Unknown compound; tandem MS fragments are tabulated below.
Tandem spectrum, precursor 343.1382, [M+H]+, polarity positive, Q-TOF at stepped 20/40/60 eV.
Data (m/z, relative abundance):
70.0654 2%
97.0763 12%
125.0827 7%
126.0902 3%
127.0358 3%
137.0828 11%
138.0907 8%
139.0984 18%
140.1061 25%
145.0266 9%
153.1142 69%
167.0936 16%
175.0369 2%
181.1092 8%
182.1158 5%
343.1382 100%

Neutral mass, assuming [M+H]+: 343.1382 - 1.0073 = 342.1309 Da.
Taking C15H17F3N4O2 from the 68 candidates at 10 ppm (+1.6 ppm error, RDBE 8).
Formulas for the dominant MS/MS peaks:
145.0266 C7H4F3+, loss of C8H14N4O2
139.0984 C6H11N4+, loss of C9H7F3O2
125.0827 C5H9N4+, loss of C10H9F3O2
Fragment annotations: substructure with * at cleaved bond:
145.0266 *c1ccc(C(F)(F)F)cc1
139.0984 *Nc1nc(C(C)C)nn1C
Hence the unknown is CC(C)c1nc(NC(=O)COc2ccc(C(F)(F)F)cc2)n(C)n1, corresponding to C15H17F3N4O2.
